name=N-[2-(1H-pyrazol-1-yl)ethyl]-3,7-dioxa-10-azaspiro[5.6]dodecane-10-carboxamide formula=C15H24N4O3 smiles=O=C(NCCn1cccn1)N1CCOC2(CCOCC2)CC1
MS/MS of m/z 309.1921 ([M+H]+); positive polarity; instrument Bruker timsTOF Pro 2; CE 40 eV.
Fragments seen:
69.046 : 3%, 70.030 : 3%, 74.061 : 14%, 81.071 : 4%, 95.061 : 23%, 100.040 : 4%, 113.072 : 21%, 131.082 : 12%, 138.067 : 100%, 143.082 : 41%, 211.145 : 3%, 241.156 : 21%
